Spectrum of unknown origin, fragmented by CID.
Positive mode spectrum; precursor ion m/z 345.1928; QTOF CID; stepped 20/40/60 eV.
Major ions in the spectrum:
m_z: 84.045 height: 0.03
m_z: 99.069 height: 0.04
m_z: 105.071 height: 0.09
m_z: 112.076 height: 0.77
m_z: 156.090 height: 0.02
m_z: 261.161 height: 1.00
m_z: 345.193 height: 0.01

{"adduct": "[M+H]+", "formula": "C18H24N4O3", "smiles": "Cc1noc(C2C(C)OCCN2CC(=O)NCc2ccccc2C)n1"}
